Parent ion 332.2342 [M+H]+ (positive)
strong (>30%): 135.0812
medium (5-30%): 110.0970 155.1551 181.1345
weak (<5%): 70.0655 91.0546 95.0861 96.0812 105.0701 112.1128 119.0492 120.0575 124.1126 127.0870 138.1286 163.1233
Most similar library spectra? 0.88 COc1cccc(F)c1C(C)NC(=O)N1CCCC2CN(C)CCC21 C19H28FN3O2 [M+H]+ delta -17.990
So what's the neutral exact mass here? 331.2260
Candidate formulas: C18H34ClNO2 (-2.7 ppm), C19H29N3O2 (+2.9 ppm), C9H27F2N9O2 (+4.1 ppm), C14H29F4N3O (+6.8 ppm), C16H33N3O2S (-7.3 ppm); 13 CHNOPSFCl formulas within 10 ppm
Provide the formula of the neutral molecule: C19H29N3O2
Suggested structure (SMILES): COc1ccc(CNC(=O)N2CCCC3CN(C)CCC32)cc1C
Which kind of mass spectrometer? Bruker timsTOF Pro 2
Collision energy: 40 eV
CCS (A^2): 183.2
